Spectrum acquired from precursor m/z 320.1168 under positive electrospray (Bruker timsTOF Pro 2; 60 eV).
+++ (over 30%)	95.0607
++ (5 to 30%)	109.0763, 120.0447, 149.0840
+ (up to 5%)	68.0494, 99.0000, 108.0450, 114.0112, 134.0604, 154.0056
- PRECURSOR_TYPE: [M+H]+
- Molecular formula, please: C16H18ClN3O2
- Moieties: amide; benzene ring; pyrazole; aryl chloride
- Give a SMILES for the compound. CC1CN(C(=O)CCc2cnn(C)c2)c2cc(Cl)ccc2O1
